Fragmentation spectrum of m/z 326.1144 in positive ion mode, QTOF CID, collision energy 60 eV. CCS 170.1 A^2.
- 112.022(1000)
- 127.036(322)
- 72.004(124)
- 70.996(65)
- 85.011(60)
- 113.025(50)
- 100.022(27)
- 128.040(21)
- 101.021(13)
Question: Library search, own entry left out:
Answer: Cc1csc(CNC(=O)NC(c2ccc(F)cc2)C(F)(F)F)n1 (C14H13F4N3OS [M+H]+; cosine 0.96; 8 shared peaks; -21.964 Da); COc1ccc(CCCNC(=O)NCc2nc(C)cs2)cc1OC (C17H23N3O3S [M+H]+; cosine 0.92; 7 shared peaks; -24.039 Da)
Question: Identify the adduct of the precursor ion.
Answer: [M+H]+
Question: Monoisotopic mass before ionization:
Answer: 325.1060
Question: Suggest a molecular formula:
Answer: C15H17F2N3OS
Question: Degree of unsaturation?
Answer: 8
Question: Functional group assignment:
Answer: urea, benzene ring, thiazole, aryl fluoride
Question: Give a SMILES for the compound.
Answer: Cc1csc(CNC(=O)NC(C)Cc2c(F)cccc2F)n1
